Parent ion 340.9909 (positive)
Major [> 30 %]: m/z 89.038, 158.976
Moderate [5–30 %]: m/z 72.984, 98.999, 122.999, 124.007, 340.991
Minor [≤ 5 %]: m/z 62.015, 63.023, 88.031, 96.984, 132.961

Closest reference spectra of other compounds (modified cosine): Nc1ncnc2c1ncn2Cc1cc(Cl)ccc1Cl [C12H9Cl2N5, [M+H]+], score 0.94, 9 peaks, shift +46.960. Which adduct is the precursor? [M+H]+. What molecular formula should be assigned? C14H10Cl2N2O2S. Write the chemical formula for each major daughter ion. 158.976 C7H5Cl2+; 124.007 C7H5Cl+; 122.999 C7H4Cl+; 89.038 C7H5+. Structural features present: carboxylic acid, benzene ring, thiophene, pyrazole, aryl chloride. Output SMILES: Cc1nn(Cc2ccc(Cl)cc2Cl)c2sc(C(=O)O)cc12. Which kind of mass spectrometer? Orbitrap ID-X, MSn scans merged into one pseudo-MS2. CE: merged NCE 20/30/40/60.
